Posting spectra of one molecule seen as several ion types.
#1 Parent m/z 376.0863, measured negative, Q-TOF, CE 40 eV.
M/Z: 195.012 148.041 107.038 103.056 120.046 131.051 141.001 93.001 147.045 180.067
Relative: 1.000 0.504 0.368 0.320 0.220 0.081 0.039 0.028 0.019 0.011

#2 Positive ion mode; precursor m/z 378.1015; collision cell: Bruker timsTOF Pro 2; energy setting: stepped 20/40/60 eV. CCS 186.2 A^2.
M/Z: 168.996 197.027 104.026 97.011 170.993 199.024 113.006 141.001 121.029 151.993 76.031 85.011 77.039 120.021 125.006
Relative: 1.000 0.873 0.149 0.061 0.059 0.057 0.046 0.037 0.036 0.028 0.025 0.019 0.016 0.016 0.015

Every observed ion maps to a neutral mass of 377.0936 from 376.0863 as [M-H]-; 377.0942 from 378.1015 as [M+H]+.
formula	C18H19NO6S
fragments	from the [M+H]+ precursor, 197.027 C9H9O3S+, 168.996 C7H5O3S+, 113.006 C5H5OS+, 104.026 C7H4O+, 97.011 C5H5S+
smiles	CCS(=O)(=O)c1ccccc1C(=O)Nc1cccc(OCC(=O)OC)c1
name	methyl 2-{3-[2-(ethanesulfonyl)benzamido]phenoxy}acetate
